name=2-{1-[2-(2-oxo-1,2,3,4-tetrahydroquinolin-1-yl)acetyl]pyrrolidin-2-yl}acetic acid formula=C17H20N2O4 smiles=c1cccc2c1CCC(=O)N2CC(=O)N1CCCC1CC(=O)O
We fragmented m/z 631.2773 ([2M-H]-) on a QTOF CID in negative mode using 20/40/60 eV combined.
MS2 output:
128.072: 9.0 (C6H10NO2-), 160.077: 17.1 (C10H10NO-), 186.056: 2.5 (C11H8NO2-), 271.146: 54.0 (C16H19N2O2-), 315.136: 100.0 (C17H19N2O4-)
